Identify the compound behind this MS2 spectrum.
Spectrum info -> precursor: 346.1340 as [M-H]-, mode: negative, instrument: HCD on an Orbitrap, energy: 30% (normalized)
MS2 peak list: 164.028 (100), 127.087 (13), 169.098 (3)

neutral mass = 347.1416
precursor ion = C16H20N5O2S-
fragments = 169.098 C8H13N2O2-, 164.028 C7H6N3S-, 127.087 C6H11N2O-
formula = C16H21N5O2S
rdbe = 9
groups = amide, piperazine, thiophene, pyrimidine
smiles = CC(=O)N1CCN(C(=O)CCNc2ncnc3scc(C)c23)CC1
name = 1-(4-acetylpiperazin-1-yl)-3-({5-methylthieno[2,3-d]pyrimidin-4-yl}amino)propan-1-one
